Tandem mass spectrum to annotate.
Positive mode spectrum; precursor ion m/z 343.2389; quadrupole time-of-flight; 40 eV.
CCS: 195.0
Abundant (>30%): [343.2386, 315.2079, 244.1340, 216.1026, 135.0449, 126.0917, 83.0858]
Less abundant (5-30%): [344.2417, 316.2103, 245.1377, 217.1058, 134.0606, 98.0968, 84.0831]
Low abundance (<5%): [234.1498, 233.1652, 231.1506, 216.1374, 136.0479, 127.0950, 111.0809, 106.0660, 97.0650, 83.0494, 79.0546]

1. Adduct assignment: [M+H]+
2. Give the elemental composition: C21H30N2O2
3. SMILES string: CCC1(C(=O)Nc2ccc(C(=O)N3CCCC(C)C3)cc2C)CCC1
4. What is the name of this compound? 1-ethyl-N-[2-methyl-4-(3-methylpiperidine-1-carbonyl)phenyl]cyclobutane-1-carboxamide
